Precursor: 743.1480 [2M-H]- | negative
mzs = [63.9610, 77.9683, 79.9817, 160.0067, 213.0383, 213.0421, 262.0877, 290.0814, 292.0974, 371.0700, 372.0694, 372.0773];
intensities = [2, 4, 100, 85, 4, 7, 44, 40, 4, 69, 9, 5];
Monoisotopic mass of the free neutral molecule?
372.0780
So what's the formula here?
C18H16N2O5S
Top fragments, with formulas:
262.0877 C17H12NO2-; 160.0067 C5H6NO3S-; 79.9817 H2NO2S-
Functional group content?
amide, sulfonamide, benzene ring, furan
Top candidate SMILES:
Cc1oc(C(=O)Nc2ccc(Oc3ccccc3)cc2)cc1S(N)(=O)=O
Which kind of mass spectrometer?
Bruker timsTOF Pro 2
Collision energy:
60 eV
CCS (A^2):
274.5
